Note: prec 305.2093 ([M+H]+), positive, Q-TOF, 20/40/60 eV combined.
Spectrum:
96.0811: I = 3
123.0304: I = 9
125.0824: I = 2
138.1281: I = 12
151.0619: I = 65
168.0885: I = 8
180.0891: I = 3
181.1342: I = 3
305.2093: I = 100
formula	C15H24N6O
smiles	CC1CC2(CCNCC2)CN1C(=O)c1nc2n(n1)CCCN2
name	3-methyl-2-{4H,5H,6H,7H-[1,2,4]triazolo[1,5-a]pyrimidine-2-carbonyl}-2,8-diazaspiro[4.5]decane
